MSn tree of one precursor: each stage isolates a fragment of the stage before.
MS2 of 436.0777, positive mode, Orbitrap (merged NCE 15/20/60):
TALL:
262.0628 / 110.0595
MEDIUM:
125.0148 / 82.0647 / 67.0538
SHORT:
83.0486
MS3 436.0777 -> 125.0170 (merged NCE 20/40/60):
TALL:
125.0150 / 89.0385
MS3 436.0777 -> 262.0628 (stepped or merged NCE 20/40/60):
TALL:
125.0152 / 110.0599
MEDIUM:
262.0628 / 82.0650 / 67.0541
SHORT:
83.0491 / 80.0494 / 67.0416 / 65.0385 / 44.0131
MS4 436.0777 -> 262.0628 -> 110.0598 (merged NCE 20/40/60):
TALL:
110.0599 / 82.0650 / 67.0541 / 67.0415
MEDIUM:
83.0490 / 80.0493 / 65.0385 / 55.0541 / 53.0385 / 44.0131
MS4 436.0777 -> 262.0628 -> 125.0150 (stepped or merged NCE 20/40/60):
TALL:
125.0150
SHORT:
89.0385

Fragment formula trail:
C21H20ClFNO4S+ -(C7H7FO2S)-> C14H13ClNO2+ -(C8H5ClO)-> C6H8NO+
C21H20ClFNO4S+ -(C7H7FO2S)-> C14H13ClNO2+ -(C7H7NO2)-> C7H6Cl+
adduct: [M+H]+
formula: C21H19ClFNO4S
smiles: Cc1cc(S(=O)(=O)C(CNC(=O)Cc2ccc(Cl)cc2)c2ccco2)ccc1F
